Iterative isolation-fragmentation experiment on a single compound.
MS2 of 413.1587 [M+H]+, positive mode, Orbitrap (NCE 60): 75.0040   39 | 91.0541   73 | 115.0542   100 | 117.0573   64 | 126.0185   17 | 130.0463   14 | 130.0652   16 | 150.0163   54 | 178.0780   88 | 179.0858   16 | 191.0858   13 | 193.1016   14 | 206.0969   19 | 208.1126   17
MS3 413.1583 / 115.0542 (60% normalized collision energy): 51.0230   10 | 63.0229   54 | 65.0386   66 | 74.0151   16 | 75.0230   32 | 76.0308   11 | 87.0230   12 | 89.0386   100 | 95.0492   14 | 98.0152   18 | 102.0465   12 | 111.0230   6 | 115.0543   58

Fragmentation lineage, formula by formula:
C22H20F3N4O+, minus C13H13F3N4O gives C9H7+
Provide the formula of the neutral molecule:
C22H19F3N4O
Suggested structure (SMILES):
c1(C(F)(F)F)c(C(=O)N2Cc3ccccc3C(c3ccccc3)C2)nnn1C1CC1
